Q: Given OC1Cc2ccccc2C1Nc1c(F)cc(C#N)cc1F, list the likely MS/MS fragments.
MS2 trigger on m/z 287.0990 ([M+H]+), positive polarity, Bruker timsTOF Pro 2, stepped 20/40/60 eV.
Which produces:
81.014|2
89.039|2
101.020|6
108.025|24
115.055|50
128.031|32
132.081|6
155.042|19
156.026|100
287.100|68
